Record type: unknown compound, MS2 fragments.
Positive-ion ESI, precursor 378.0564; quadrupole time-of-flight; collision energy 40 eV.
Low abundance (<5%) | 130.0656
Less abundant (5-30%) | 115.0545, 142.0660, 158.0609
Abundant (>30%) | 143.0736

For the [M+H]+ case the neutral comes to 378.0564 - 1.0073 = 377.0491 Da.
formula_candidates=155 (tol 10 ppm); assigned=C18H16ClNO4S; error=+0.7 ppm; rdbe=11
Going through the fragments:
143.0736 C10H9N+, loss of C8H8ClO4S
142.0660 C10H8N+, loss of C8H9ClO4S
Structural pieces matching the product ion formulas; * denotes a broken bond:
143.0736 *Nc1cccc2ccccc12
142.0660 *Nc1cccc2ccccc12
Output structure Clc1cc(OC)c(S(=O)(=O)Nc2cccc3ccccc23)cc1OC, formula C18H16ClNO4S.
